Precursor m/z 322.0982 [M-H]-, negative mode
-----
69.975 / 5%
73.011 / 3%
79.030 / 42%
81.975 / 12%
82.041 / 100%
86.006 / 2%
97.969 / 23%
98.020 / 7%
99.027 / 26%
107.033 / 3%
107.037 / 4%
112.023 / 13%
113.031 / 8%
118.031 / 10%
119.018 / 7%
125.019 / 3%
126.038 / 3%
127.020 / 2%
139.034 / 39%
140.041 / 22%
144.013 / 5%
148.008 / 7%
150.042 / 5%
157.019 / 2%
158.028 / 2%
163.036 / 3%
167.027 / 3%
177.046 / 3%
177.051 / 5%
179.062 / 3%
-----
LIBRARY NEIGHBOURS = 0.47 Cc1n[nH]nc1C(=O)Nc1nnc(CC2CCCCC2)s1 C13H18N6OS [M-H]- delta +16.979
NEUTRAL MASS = 323.1052
CANDIDATE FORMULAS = C13H17N5O3S (+0.8 ppm), C12H21NO7S (+5.0 ppm), C10H18ClF4N3O2 (+9.6 ppm); 54 CHNOPSFCl formulas within 10 ppm
FORMULA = C13H17N5O3S
GROUPS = ester; amide; thiazole
SMILES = CCOC(=O)c1sc(NC(=O)c2n[nH]nc2C)nc1C(C)C
NAME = ethyl 2-(5-methyl-2H-1,2,3-triazole-4-amido)-4-(propan-2-yl)-1,3-thiazole-5-carboxylate
INSTRUMENT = Bruker timsTOF Pro 2
COLLISION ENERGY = 60 eV
CCS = 182.3
